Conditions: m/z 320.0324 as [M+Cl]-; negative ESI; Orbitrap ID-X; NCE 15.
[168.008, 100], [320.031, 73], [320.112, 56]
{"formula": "C10H12ClN5O3", "groups": "alcohol, imidazole, pyrimidine, aryl chloride", "smiles": "Nc1nc(Cl)nc2c1ncn2C1CC(O)C(CO)O1", "name": "Cladribine"}
